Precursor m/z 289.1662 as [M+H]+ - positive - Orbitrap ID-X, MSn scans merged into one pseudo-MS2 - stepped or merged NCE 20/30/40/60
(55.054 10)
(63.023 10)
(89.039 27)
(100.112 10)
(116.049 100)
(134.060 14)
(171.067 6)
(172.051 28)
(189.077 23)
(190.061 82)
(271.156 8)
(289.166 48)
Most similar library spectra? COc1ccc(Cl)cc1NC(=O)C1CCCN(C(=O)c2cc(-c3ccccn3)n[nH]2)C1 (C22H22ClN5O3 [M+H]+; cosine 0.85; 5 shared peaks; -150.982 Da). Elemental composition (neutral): C15H20N4O2. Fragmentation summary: 189.077 C9H9N4O+; 172.051 C9H6N3O+; 100.112 C6H14N+. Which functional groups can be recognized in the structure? amide, alcohol, pyridine, pyrazole. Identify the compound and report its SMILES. CCC(C)C(CO)NC(=O)c1cc(-c2ccccn2)n[nH]1.
